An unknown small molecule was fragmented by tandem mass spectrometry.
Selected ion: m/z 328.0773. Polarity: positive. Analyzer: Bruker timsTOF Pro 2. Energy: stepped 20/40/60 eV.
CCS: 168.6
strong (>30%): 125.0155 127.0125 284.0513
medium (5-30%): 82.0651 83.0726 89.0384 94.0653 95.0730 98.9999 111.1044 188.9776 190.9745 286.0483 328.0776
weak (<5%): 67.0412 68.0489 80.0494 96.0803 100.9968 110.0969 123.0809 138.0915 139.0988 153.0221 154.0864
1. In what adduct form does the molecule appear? [M+H-NH3]+
2. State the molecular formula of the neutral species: C15H21ClN2O3S
3. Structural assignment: Cc1cc(Cl)ccc1S(=O)(=O)N1CCCC(CC(N)=O)CC1
